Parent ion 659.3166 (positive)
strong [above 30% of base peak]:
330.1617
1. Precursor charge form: [2M+H]+
2. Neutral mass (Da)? 329.1540
3. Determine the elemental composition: C18H20FN3O2
4. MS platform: Bruker timsTOF Pro 2
5. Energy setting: 20 eV
6. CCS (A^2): 240.8
